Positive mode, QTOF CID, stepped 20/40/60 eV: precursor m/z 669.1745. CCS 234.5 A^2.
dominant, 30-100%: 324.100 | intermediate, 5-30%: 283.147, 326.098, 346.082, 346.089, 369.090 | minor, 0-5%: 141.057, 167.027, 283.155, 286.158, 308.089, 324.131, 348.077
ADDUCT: [2M+Na]+
FORMULA: C16H18ClNO4
FRAGMENTS: 346.082 C16H18ClNNaO4+; 141.057 C10H7N+
SMILES: O=C(O)C1CCC(C(=O)NCc2cc(Cl)cc3c2OCC3)C1
